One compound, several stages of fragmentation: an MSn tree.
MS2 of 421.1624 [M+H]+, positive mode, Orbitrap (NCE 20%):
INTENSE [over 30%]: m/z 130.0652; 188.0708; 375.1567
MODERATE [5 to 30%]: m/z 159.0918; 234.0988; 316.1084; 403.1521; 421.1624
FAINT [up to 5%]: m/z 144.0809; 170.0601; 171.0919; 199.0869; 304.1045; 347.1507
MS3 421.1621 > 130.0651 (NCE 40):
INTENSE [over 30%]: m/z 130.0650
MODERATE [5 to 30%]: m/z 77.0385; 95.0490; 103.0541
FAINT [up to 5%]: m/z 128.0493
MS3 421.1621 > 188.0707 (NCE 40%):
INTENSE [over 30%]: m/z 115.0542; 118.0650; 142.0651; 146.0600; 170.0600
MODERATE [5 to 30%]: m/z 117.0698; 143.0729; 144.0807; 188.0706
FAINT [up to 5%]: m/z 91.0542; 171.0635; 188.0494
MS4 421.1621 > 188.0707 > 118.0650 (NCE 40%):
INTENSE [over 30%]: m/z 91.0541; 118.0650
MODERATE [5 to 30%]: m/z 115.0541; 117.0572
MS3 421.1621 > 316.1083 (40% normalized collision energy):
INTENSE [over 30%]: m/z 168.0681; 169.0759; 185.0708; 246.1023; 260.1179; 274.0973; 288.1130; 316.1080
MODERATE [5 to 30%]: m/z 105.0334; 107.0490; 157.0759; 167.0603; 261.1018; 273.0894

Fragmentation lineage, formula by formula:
C21H21N6O4+ -(C12H13N5O4)-> C9H8N+
C21H21N6O4+ -(C10H11N5O2)-> C11H10NO2+ -(C3H2O2)-> C8H8N+
FORMULA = C21H20N6O4
SMILES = Cn1nnc(-c2ccc(OCC(=O)NC(Cc3c[nH]c4ccccc34)C(=O)O)cc2)n1
